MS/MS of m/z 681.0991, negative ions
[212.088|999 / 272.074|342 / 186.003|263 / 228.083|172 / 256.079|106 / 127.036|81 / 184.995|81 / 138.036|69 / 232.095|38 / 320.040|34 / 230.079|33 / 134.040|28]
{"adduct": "[2M-H]-", "formula": "C15H13F2NO4S", "fragments": "186.003 C7H5FNO2S-, 127.036 C7H5F2-", "smiles": "O=C(O)c1cccc(CNS(=O)(=O)Cc2c(F)cccc2F)c1", "instrument": "Bruker timsTOF Pro 2", "collision_energy": "60 eV", "ccs": "231.7"}
